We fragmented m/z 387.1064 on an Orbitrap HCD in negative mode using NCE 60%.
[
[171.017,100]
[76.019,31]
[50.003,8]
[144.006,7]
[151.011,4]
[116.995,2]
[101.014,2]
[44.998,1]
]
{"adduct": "[M-H]-", "formula": "C19H15F3N4O2", "fragments": "171.017 C7H2F3N2-; 144.006 C6HF3N-; 50.003 C3N-", "smiles": "c1ccc(NC(=O)c2cnc(C(F)(F)F)c(C#N)c2)cc1CN1CCCC1=O"}
